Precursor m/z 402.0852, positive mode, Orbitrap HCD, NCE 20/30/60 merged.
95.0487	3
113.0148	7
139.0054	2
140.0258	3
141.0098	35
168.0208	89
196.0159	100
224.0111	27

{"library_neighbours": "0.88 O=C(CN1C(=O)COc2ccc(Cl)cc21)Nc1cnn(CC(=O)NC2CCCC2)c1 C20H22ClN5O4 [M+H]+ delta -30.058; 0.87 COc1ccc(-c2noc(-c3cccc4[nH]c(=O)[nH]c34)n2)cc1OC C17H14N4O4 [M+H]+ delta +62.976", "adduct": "[M+H]+", "formula": "C19H16ClN3O5", "fragments": "196.0159 C9H7ClNO2+, 168.0208 C8H7ClNO+, 141.0098 C7H6ClO+, 113.0148 C6H6Cl+", "smiles": "COc1ccc(-c2noc(CN3C(=O)COc4ccc(Cl)cc43)n2)c(OC)c1"}
